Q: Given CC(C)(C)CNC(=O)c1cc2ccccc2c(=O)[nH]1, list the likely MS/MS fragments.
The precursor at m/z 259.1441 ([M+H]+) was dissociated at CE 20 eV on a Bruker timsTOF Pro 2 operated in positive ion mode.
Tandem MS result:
# intense (> 30 %)
259.145; 172.040; 144.045
# moderate (5–30 %)
189.066; 171.056
# faint (≤ 5 %)
241.136; 190.050; 162.056
